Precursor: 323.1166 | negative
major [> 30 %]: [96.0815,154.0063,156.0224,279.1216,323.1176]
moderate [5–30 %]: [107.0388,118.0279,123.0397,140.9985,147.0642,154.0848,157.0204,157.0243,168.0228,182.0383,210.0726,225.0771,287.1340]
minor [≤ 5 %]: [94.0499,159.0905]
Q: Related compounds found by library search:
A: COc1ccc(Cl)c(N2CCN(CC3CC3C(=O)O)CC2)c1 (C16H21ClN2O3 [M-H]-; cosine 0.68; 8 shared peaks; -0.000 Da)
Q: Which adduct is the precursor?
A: [M-H]-
Q: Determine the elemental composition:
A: C16H21ClN2O3
Q: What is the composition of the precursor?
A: C16H20ClN2O3-
Q: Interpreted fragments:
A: 279.1216 C15H20ClN2O-; 118.0279 C7H4NO-; 96.0815 C6H10N-
Q: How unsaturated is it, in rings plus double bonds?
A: 7
Q: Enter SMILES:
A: COc1ccc(Cl)c(N2CCN(CC3(C(=O)O)CC3)CC2)c1
Q: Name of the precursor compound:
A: 1-{[4-(2-chloro-5-methoxyphenyl)piperazin-1-yl]methyl}cyclopropane-1-carboxylic acid
Q: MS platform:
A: Bruker timsTOF Pro 2
Q: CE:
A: 40 eV
Q: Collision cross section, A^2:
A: 173.8
